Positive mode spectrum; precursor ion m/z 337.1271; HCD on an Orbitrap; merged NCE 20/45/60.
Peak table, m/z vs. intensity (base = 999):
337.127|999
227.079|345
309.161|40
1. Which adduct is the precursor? [M+Na]+
2. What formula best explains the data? C16H18N4O3
3. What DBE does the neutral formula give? 10
4. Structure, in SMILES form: Cc1ccc(OC2CCN(C(=O)c3cccn(C)c3=O)C2)nn1
